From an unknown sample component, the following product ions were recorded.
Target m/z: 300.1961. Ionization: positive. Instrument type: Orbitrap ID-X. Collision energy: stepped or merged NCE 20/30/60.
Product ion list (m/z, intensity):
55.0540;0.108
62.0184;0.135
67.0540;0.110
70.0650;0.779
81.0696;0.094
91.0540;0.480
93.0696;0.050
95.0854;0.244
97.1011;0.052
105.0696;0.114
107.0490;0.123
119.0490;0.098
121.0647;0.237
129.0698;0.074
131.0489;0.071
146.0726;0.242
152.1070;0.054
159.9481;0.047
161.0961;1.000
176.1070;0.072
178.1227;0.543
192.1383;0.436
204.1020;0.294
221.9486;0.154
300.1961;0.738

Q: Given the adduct [M+H-H2O]+, what is the neutral mass? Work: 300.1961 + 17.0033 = 317.1994 Da.
Exam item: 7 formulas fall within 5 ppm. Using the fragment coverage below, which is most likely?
C19H27NO3 +0.9 ppm, 94%
C14H28ClN5O +3.6 ppm, 73%
C13H28N5O2P +4.2 ppm, 86%
C19H27NO3 (+0.9 ppm, RDBE 7) gives the best fit to the product ions.
Candidate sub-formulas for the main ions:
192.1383 C12H18NO+, loss of C7H8O
178.1227 C11H16NO+, loss of C8H10O
161.0961 C11H13O+, loss of C8H13NO
91.0540 C7H7+, loss of C12H19NO2; benzyl/tropylium
70.0650 C4H8N+, loss of C15H18O2; pyrrolinium (proline/pyrrolidine immonium)
Everything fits COc1ccccc1C1CCCN1C(=O)CC1(O)CCCCC1, a C19H27NO3 molecule.
